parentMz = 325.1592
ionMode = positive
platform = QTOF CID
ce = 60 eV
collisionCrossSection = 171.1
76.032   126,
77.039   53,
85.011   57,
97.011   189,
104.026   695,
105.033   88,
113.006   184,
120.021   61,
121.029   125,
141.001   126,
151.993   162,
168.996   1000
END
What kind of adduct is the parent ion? [M+H]+. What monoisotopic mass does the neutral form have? 324.1508. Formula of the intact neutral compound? C16H24N2O3S. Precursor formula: C16H25N2O3S+. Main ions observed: 168.996 C7H5O3S+; 151.993 C7H4O2S+; 141.001 C6H5O2S+; 113.006 C5H5OS+; 104.026 C7H4O+; 97.011 C5H5S+; 77.039 C6H5+; 76.032 C6H4+. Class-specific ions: 77.039 = phenyl. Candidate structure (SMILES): CCCS(=O)(=O)c1ccccc1C(=O)N1CCN(C)CC1C.
